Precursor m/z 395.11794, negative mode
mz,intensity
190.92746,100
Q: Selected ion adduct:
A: [M+Cl]-
Q: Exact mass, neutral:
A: 360.1485
Q: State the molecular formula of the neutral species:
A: C19H21FN2O4
Q: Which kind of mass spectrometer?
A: Orbitrap ID-X
Q: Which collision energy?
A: stepped or merged NCE 15/20/60
